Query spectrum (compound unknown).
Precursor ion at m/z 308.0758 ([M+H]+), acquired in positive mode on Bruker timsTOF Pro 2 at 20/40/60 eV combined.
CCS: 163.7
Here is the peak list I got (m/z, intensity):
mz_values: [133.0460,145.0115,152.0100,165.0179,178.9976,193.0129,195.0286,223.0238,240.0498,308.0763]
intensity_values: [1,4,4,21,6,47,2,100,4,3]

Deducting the [M+H]+ adduct from the precursor gives 308.0758 - 1.0073 = 307.0685 Da.
58 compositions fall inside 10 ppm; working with C15H14FNO3S (+2.2 ppm; RDBE 9).
Given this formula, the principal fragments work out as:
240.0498 C11H11FNO2S+, loss of C4H4O
223.0238 C11H8FO2S+, loss of C4H7NO
193.0129 C10H6FOS+, loss of C5H9NO2
178.9976 C9H4FOS+, loss of C6H11NO2
165.0179 C9H6FS+, loss of C6H9NO3
Bond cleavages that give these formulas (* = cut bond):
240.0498 *NCc1c(C(=O)OC)sc2cccc(F)c12
223.0238 *Cc1c(C(=O)OC)sc2cccc(F)c12
193.0129 *Cc1c(C(*)=O)sc2cccc(F)c12
178.9976 *C(=O)c1sc2cccc(F)c2c1*
So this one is methyl 3-[(cyclopropylformamido)methyl]-4-fluoro-1-benzothiophene-2-carboxylate, C15H14FNO3S, with SMILES COC(=O)c1sc2cccc(F)c2c1CNC(=O)C1CC1.
